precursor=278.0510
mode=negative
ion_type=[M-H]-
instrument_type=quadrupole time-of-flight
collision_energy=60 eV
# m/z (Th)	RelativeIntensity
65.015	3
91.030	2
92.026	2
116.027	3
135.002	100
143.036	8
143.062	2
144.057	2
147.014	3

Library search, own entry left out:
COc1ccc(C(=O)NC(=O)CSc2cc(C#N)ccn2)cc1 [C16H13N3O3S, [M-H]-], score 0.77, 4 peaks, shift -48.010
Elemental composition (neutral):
C14H9N5S
Proposed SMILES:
c1ccc(-c2nnc(Sc3ccc(C#N)cn3)[nH]2)cc1
